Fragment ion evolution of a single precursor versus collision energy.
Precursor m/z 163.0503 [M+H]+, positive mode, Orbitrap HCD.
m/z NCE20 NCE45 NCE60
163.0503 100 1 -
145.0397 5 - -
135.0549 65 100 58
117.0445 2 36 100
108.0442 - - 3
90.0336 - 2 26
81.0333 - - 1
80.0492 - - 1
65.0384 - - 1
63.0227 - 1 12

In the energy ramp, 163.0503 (C8H7N2O2+) starts as the base peak and 117.0445 (C7H5N2+) ends as it.
{"fragments": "135.0549 C7H7N2O+, 117.0445 C7H5N2+", "formula": "C8H6N2O2", "name": "1H-pyrrolo[3,2-b]pyridine-5-carboxylic acid", "smiles": "O=C(O)c1ccc2[nH]ccc2n1"}
